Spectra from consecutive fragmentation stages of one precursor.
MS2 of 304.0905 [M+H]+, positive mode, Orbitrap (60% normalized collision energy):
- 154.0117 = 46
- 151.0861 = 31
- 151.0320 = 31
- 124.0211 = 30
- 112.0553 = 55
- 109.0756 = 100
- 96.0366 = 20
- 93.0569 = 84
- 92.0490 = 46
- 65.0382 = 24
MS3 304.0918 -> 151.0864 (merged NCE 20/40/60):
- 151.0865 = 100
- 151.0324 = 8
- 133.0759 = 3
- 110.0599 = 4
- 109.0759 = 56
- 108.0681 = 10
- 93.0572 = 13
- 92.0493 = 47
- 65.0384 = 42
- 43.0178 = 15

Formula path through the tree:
C15H15FN3OS+ -(C7H4FNS)-> C8H11N2O+
formula	C15H14FN3OS
smiles	CC(=O)Nc1ccc(NC(=S)Nc2ccc(F)cc2)cc1
name	N-[4-({[(4-fluorophenyl)amino]carbonothioyl}amino)phenyl]acetamide
